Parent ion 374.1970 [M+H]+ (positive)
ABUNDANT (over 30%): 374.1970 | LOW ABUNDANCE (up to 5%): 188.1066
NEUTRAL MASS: 373.1903
CANDIDATE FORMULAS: C22H23N5O (-1.4 ppm), C14H25ClFN9 (-2.2 ppm), C13H31N3O7S (+3.9 ppm), C19H24FN5O2 (-4.5 ppm), C13H32ClN5O3S (-4.6 ppm); 27 CHNOPSFCl formulas within 5 ppm
FORMULA: C22H23N5O
FRAGMENTS: 188.1066 C12H14NO+
GROUPS: lactam; benzene ring; pyridine; pyrimidine
SMILES: Cc1nc(NCc2cccc(N3CCCCC3=O)c2)cc(-c2ccccn2)n1
INSTRUMENT: Orbitrap ID-X
COLLISION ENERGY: 20% (normalized)
